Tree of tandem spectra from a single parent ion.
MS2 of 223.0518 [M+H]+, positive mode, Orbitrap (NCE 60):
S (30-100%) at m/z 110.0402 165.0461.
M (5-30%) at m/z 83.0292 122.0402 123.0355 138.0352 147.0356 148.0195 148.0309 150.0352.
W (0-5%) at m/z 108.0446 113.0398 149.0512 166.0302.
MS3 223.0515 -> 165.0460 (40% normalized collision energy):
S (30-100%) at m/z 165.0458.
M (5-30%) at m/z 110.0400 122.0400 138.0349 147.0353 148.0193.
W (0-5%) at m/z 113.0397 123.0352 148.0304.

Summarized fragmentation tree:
C10H8FN2O3+ -(C2H2O2)-> C8H6FN2O+
- Empirical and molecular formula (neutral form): C10H7FN2O3
- Molecular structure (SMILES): c1(F)ccc2ncn(CC(=O)O)c(=O)c2c1
